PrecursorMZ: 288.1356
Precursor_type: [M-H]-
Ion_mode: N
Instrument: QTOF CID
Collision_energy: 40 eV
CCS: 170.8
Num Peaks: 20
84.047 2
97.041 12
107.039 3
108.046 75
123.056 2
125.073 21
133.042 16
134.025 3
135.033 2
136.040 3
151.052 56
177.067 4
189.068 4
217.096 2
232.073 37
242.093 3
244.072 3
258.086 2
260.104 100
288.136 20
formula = C15H19N3O3
groups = amide, lactam, pyridine
smiles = Cc1ccc(C(=O)NC2CCC(=O)NC23CCC3)c(=O)[nH]1
